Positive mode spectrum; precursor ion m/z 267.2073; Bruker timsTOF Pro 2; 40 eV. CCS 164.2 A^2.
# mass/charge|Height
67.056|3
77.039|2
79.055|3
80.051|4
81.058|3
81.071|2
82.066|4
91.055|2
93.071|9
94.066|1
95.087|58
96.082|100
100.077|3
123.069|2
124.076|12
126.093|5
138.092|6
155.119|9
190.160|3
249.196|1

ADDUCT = [M+H]+
NEUTRAL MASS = 266.1994
CANDIDATE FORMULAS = C8H26N8S (-0.3 ppm), C15H26N2O2 (+2.2 ppm), C10H27ClN6 (+5.5 ppm); 5 CHNOPSFCl formulas within 10 ppm
FORMULA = C15H26N2O2
SMILES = N(C)C(=O)CC1(O)CCCN(CC2=CCCCC2)C1
